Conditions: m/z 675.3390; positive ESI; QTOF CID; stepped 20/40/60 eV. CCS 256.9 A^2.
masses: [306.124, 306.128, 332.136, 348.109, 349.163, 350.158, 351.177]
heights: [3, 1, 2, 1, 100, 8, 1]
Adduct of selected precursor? [2M+Na]+
What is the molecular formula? C18H22N4O2
Identify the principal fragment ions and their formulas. 349.163 C18H22N4NaO2+
functional_groups: amide, lactam, benzene ring, pyrazole
Structure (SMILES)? Cc1cc(NC(=O)C2CN(C)C(=O)c3ccccc32)nn1C(C)C
